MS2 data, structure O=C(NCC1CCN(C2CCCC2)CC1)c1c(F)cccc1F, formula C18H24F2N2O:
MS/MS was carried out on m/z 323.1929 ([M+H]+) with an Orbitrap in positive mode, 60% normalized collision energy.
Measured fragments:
41.038 2
56.049 2
69.070 12
96.080 3
98.096 100
141.014 30
166.159 7
